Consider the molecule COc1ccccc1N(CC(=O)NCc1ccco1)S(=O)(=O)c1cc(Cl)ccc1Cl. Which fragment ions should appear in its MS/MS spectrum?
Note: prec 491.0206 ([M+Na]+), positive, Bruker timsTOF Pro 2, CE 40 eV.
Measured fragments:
<pre>
<158.0582, 100>
<282.0960, 9>
<267.0757, 6>
<282.1032, 3>
</pre>
